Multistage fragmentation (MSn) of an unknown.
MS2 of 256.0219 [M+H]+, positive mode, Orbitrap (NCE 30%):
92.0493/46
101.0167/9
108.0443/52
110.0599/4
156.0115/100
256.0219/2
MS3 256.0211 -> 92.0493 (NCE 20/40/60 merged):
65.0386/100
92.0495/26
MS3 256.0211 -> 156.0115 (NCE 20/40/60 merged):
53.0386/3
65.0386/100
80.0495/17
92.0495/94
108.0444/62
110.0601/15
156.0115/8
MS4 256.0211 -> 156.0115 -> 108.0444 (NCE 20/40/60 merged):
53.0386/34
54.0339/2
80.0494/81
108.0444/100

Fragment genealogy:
C9H10N3O2S2+ -(C3H4N2O2S2)-> C6H6N+
C9H10N3O2S2+ -(C3H4N2S)-> C6H6NO2S+ -(OS)-> C6H6NO+
Assigned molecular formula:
C9H9N3O2S2
What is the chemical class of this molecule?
Benzenoids > Benzene and substituted derivatives > Benzenesulfonamides
Give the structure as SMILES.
Nc1ccc(S(=O)(=O)Nc2nccs2)cc1
Q: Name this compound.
sulfathiazole
